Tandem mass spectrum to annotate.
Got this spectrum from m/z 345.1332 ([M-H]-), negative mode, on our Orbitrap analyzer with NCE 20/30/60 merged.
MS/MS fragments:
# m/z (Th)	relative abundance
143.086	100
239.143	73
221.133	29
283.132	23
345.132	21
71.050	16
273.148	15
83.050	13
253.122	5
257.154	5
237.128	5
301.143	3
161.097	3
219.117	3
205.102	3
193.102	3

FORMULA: C19H22O6
GROUPS: carboxylic acid; lactone; alcohol
SMILES: C=C1CC23CC1(O)CCC2C1=CC2OC(=O)C(C)(C2O)C1C3C(=O)O
NAME: Gibberellic Acid 3-Isolactone
